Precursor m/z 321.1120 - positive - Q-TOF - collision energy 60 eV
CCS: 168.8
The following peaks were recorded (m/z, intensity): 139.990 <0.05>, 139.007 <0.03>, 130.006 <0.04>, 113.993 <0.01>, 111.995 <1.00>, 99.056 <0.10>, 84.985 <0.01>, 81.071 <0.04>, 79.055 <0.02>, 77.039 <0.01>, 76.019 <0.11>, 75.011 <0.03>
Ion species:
[M+H]+
State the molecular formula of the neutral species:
C15H17ClN4O2
Write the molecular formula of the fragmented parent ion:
C15H18ClN4O2+
How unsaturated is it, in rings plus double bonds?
9
What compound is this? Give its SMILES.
Cc1nnc(CC2CCC(NC(=O)c3ncccc3Cl)C2)o1
